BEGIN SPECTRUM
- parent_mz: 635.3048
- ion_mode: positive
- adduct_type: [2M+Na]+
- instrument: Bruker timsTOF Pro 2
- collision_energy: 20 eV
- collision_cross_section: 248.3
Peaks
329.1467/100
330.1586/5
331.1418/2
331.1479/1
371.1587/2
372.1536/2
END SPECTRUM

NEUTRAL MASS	306.1580
FORMULA	C16H22N2O4
